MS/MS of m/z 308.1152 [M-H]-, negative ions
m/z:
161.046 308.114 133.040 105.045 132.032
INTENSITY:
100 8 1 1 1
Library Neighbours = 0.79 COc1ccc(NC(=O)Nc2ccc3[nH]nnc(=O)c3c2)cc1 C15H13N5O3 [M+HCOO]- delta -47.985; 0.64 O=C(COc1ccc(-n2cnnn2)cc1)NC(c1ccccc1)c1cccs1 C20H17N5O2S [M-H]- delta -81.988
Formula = C16H15N5O2
Smiles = O=C(NCCc1ccccc1)Nc1ccc2[nH]nnc(=O)c2c1
Instrument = Orbitrap ID-X
Collision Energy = NCE 20
